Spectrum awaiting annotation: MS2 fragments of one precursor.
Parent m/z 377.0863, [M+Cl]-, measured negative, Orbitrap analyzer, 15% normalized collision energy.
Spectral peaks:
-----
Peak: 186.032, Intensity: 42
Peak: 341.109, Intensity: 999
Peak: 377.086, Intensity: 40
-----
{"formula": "C16H23ClN2O2S", "smiles": "c1(Cl)cc(OC)c(NC(=S)NC2CCCCCC2)cc1OC"}
